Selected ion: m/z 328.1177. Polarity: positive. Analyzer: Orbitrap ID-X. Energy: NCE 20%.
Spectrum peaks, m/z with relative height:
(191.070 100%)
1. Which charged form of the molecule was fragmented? [M+H]+
2. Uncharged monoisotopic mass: 327.1107
3. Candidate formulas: C18H17NO5 (-0.8 ppm), C13H17F4NO4 (+3.2 ppm), C19H21NS2 (-3.4 ppm); 27 CHNOPSFCl formulas within 5 ppm
4. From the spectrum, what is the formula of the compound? C18H17NO5
5. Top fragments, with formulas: 191.070 C11H11O3+
6. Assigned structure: COc1ccc(C=CC(=O)Nc2ccccc2C(=O)O)cc1OC
7. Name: tranilast
